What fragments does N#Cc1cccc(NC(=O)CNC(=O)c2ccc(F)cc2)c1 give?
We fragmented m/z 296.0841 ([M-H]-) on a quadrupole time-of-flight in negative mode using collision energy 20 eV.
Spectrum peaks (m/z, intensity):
    [117.046] 763 [C7H5N2-]
    [134.041] 55 [C8H5FN-]
    [150.037] 27 [C8H5FNO-]
    [178.031] 999 [C9H5FNO2-]
    [296.085] 523 [C16H11FN3O2-]
